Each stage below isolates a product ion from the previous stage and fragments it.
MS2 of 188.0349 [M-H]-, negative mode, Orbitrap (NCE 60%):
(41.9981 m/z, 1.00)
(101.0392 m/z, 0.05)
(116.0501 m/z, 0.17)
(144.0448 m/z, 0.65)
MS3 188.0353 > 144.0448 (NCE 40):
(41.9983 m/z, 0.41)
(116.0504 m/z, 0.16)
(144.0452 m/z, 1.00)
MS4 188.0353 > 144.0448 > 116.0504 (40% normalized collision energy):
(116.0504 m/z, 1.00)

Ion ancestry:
C10H6NO3- -(CO2)-> C9H6NO- -(CO)-> C8H6N-
Empirical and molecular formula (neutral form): C10H7NO3. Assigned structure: C(=O)(O)c1c[nH]c(=O)c2ccccc12.
